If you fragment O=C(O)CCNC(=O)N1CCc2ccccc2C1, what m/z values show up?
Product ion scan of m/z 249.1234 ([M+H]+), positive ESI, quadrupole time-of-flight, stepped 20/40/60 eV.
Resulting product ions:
231.1134=8
178.0873=7
160.0764=100
142.0661=62
140.0504=7
117.0706=11
116.0520=12
115.0548=31
